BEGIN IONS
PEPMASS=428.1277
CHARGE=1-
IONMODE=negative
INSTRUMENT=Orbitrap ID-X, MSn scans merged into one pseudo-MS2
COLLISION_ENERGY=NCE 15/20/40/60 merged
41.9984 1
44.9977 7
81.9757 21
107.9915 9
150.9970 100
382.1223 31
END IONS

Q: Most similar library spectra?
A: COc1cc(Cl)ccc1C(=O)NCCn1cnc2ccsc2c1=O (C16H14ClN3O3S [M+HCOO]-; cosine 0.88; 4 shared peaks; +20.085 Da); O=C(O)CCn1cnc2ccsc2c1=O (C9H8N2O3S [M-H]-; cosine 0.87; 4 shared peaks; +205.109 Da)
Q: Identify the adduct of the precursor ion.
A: [M+HCOO]-
Q: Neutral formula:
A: C20H21N3O3S
Q: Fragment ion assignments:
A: 382.1223 C20H20N3O3S-; 150.9970 C6H3N2OS-
Q: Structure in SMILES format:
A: O=C(NCCn1cnc2ccsc2c1=O)C1(c2ccccc2)CCOCC1
